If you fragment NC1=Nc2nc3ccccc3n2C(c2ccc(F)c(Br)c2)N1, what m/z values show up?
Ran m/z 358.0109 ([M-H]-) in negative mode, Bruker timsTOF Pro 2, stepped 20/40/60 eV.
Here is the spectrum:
[132.0568,100]
[157.0524,57] C8H5N4-
[358.0118,23] C15H10BrFN5-
[315.9896,6] C14H8BrFN3-
Ion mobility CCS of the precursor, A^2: 171.4
